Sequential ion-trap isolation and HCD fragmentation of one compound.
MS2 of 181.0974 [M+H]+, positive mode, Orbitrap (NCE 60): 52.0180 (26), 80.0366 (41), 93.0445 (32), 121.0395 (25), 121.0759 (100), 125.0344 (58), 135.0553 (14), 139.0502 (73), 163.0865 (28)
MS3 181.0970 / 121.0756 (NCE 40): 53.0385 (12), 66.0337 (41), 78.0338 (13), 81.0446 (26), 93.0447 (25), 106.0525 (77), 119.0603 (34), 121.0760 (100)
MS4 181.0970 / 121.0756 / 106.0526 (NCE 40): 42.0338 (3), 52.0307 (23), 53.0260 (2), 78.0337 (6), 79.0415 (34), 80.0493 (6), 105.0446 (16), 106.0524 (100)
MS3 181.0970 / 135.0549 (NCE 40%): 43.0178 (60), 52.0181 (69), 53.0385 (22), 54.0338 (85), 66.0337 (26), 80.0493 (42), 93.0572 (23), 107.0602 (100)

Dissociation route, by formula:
C9H13N2O2+, minus C2H4O2 gives C7H9N2+, minus CH3 gives C6H6N2+
C9H13N2O2+, minus C2H6O gives C7H7N2O+
Predicted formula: C9H12N2O2. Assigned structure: CC1CCCc2ncc(C(=O)O)n21.
